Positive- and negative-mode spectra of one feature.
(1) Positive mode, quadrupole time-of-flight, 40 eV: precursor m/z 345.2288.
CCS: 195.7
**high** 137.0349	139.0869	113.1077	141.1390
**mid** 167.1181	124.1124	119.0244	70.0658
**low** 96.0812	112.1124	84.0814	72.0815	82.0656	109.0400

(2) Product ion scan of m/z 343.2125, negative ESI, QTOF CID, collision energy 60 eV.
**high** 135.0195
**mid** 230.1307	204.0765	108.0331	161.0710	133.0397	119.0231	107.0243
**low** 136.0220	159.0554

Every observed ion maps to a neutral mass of 344.2215 from 345.2288 as [M+H]+; 344.2198 from 343.2125 as [M-H]-.
What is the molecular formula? C19H28N4O2
Top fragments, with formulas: from the [M-H]- precursor, 230.1307 C13H16N3O-; 204.0765 C10H10N3O2-; 161.0710 C9H9N2O-; 135.0195 C6H3N2O2-; 108.0331 C5H4N2O-
Putative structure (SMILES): O=C(Nc1ccc(OC2CCCC2)nc1)N1CCC(N2CCCC2)C1
